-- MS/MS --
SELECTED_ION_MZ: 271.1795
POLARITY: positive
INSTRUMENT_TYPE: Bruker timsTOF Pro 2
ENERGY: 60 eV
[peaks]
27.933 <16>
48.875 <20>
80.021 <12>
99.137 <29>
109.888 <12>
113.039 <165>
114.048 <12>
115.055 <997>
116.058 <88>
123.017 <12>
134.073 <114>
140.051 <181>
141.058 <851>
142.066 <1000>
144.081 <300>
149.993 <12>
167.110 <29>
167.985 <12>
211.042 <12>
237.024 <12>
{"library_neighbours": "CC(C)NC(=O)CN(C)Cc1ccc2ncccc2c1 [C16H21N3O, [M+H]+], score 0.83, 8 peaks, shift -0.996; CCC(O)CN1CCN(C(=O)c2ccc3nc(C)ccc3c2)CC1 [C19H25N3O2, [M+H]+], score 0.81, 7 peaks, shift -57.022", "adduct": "[M+H]+", "neutral_mass": "270.1732", "formula": "C17H22N2O", "fragments": "144.081 C10H10N+; 142.066 C10H8N+; 141.058 C10H7N+", "smiles": "c12cccnc1cccc2CN1CCC(C)CC1CO", "name": "rac-[(2R,4S)-4-methyl-1-[(quinolin-5-yl)methyl]piperidin-2-yl]methanol"}
